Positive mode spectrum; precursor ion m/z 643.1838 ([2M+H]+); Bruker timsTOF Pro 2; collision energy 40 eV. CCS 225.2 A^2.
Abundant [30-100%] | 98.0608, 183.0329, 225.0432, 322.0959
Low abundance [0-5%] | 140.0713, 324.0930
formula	C15H16ClN3O3
precursor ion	C30H33Cl2N6O6+
fragments	322.0959 C15H17ClN3O3+, 225.0432 C10H10ClN2O2+, 98.0608 C5H8NO+
smiles	COc1c(Cl)cccc1-c1noc(CC2CCCC(=O)N2)n1
